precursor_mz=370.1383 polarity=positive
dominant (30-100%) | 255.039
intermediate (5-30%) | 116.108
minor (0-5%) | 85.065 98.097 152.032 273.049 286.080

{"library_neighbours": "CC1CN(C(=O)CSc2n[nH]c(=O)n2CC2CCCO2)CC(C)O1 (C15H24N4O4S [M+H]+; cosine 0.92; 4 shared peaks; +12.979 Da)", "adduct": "[M+H]+", "formula": "C17H18F3N3O3", "fragments": "255.039 C11H6F3N2O2+; 116.108 C6H14NO+; 85.065 C5H9O+", "groups": "amide; benzene ring; pyrazole; trifluoromethyl", "smiles": "CN(CC1CCCO1)C(=O)c1nn(-c2ccccc2C(F)(F)F)cc1O", "instrument": "Bruker timsTOF Pro 2", "collision_energy": "40 eV", "ccs": "173.7"}
